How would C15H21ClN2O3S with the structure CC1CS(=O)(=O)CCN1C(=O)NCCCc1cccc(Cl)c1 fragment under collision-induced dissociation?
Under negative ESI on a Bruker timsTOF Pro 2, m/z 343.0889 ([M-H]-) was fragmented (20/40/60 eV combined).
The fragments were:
63.964 | 0.05 (O2S-)
84.083 | 0.04 (C5H10N-)
105.001 | 0.02 (C3H5O2S-)
131.016 | 0.02 (C5H7O2S-)
148.043 | 1.00 (C5H10NO2S-)
194.037 | 0.30 (C10H9ClNO-)
210.068 | 0.08 (C11H13ClNO-)
211.065 | 0.13 (C10H12ClN2O-)
237.080 | 0.98 (C12H14ClN2O-)
251.096 | 0.06 (C13H16ClN2O-)
279.126 | 0.02 (C15H20ClN2O-)
343.091 | 0.05 (C15H20ClN2O3S-)
CCS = 180.8
